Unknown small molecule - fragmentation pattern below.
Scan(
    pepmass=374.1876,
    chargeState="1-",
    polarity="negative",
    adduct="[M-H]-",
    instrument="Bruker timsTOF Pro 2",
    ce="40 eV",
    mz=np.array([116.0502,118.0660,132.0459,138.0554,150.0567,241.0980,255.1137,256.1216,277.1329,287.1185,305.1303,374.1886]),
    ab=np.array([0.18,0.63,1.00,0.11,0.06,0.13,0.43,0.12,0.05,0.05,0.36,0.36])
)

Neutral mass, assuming [M-H]-: 374.1876 + 1.0073 = 375.1949 Da.
Of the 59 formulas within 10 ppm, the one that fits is C23H25N3O2 (+0.5 ppm, RDBE 13).
Product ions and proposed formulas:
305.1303 C19H17N2O2-, loss of C4H7N
256.1216 C15H16N2O2-, loss of C8H8N
255.1137 C15H15N2O2-, loss of C8H9N
241.0980 C14H13N2O2-, loss of C9H11N
132.0459 C8H6NO-, loss of C15H18N2O
118.0660 C8H8N-, loss of C15H16N2O2
116.0502 C8H6N-, loss of C15H18N2O2
Substructure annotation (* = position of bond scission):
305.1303 *C(=O)CC(*)C(=O)Nc1ccccc1CN1CCc2ccccc21
256.1216 *Cc1ccccc1NC(=O)C1CC(=O)N(C2CC2)C1
255.1137 *Cc1ccccc1NC(=O)C1CC(=O)N(C2CC2)C1
241.0980 *c1ccccc1NC(=O)C1CC(=O)N(C2CC2)C1
All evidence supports C23H25N3O2 with the connectivity c12ccccc1CCN2Cc1ccccc1NC(=O)C1CC(=O)N(C2CC2)C1.
